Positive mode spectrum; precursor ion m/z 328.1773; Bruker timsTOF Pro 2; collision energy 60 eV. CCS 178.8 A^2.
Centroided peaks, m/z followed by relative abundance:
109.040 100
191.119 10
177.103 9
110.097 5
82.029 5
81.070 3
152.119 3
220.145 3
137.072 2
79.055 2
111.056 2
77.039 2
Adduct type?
[M+H]+
Molecular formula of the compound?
C17H21N5O2
Q: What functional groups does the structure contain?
amide; pyrrolidine; pyrazole
What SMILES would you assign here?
C1CC1c1nnc(C23CCCC2CN(C(=O)c2cn[nH]c2C)C3)o1
